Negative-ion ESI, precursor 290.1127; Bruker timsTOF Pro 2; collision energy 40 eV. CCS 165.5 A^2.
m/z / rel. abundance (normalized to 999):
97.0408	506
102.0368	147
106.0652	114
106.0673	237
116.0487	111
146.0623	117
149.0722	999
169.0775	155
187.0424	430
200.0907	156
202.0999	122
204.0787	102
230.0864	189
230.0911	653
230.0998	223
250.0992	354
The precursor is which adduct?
[M-H]-
Q: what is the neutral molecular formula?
C12H16F3N3O2
2D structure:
Cn1cc(C(=O)N2CCCC(CC(F)(F)F)C2)[nH]c1=O
Identity:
1-methyl-4-[3-(2,2,2-trifluoroethyl)piperidine-1-carbonyl]-2,3-dihydro-1H-imidazol-2-one
